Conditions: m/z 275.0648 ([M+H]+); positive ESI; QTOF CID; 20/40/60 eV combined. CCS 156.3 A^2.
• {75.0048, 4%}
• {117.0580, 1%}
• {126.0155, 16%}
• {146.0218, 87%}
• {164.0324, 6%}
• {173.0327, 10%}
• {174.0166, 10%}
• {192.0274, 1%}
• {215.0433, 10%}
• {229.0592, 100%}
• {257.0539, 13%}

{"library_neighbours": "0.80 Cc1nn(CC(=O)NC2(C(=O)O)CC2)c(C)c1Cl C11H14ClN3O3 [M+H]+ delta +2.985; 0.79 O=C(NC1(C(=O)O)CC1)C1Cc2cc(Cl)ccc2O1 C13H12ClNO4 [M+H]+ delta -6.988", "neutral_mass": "274.0565", "candidate_formulas": "C8H19ClN2O2S2 (-0.5 ppm), C11H9F3N2O3 (+3.6 ppm), C9H11F5N2S (+4.4 ppm); 41 CHNOPSFCl formulas within 10 ppm", "formula": "C11H9F3N2O3", "precursor_ion": "C11H10F3N2O3+", "fragments": "257.0539 C11H8F3N2O2+, 229.0592 C10H8F3N2O+, 215.0433 C9H6F3N2O+, 174.0166 C7H3F3NO+, 173.0327 C7H4F3N2+, 146.0218 C6H3F3N+, 126.0155 C6H2F2N+", "smiles": "O=C(NC1(C(=O)O)CC1)c1ccc(C(F)(F)F)cn1"}
